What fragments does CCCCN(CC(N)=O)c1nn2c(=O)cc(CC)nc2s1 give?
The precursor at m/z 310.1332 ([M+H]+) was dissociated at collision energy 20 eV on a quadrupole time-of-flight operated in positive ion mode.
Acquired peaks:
m/z 310.133, h 87, id C13H20N5O2S+
m/z 293.106, h 8, id C13H17N4O2S+
m/z 267.110, h 7
m/z 265.112, h 97, id C12H17N4OS+
m/z 225.062, h 5
m/z 223.065, h 100, id C9H11N4OS+
m/z 209.050, h 21, id C8H9N4OS+
Collision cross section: 172.6
